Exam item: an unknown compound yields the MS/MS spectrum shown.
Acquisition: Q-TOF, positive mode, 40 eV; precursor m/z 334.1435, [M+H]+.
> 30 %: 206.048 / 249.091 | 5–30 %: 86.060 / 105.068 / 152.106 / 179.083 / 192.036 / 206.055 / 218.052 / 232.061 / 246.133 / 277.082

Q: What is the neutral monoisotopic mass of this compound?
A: 333.1356
Q: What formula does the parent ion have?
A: C16H21ClN5O+
Q: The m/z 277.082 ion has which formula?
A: C13H14ClN4O+
Q: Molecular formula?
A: C16H20ClN5O
Q: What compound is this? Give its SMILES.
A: CN(C)CC(=O)N1CCN(c2ccc3cc(Cl)cnc3n2)CC1
